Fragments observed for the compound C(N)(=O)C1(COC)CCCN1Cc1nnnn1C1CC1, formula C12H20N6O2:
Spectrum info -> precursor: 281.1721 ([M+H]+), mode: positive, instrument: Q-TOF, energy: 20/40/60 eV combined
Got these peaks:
{82.066; 16 = C5H8N+ | 85.066; 3 = C5H9O+ | 114.092; 100 = C6H12NO+ | 139.087; 2 = C7H11N2O+ | 171.113; 44 = C8H15N2O2+}
Collision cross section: 162.3
